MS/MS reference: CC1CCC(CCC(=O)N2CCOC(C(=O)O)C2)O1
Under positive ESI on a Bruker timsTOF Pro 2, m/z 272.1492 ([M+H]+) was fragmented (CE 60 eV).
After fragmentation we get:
strong (over 30%)	86.061 [C4H8NO+]	81.070 [C6H9+]	79.055 [C6H7+]	95.087 [C7H11+]	77.039 [C6H5+]
medium (5 to 30%)	67.055 [C5H7+]	84.045 [C4H6NO+]	93.070 [C7H9+]	91.054 [C7H7+]	69.035 [C4H5O+]	138.129 [C9H16N+]	66.048 [C5H6+]
weak (up to 5%)	85.029 [C4H5O2+]	132.067 [C5H10NO3+]	65.038 [C5H5+]	70.029 [C3H4NO+]
